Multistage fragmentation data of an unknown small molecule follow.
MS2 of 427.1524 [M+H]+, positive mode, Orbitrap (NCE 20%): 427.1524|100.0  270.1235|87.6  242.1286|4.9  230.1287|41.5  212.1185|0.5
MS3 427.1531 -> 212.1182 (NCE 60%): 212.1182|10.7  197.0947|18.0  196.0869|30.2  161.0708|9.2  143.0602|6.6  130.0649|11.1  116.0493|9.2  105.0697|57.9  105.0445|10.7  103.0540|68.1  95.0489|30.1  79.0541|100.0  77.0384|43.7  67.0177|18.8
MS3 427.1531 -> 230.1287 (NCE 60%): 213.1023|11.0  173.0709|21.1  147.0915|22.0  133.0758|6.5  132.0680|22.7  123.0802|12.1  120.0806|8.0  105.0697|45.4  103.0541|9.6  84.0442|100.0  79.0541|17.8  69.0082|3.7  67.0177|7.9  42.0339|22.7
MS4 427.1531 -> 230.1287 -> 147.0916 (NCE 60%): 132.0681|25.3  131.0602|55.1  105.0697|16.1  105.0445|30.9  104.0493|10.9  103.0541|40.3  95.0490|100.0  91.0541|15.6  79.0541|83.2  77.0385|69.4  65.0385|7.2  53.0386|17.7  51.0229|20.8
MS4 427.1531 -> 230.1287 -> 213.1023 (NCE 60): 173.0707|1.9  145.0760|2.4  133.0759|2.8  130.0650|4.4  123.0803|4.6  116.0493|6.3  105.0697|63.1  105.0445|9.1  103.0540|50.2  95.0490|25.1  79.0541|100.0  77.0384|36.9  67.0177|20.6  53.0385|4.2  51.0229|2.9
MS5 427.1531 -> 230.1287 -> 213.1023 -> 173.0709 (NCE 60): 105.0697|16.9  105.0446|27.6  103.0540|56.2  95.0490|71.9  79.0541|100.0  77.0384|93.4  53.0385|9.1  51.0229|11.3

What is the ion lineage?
C22H24ClN4O3+ -(C9H10ClNO3)-> C13H14N3+
C22H24ClN4O3+ -(C9H8ClNO2)-> C13H16N3O+ -(H3N)-> C13H13N2O+ -(C3H4)-> C10H9N2O+
Question: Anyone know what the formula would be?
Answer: C22H23ClN4O3
Question: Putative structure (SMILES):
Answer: c1c(C)cc(C)cc1Nc1nc(C)cc(=O)n1CC(=O)Nc1ccc(OC)c(Cl)c1
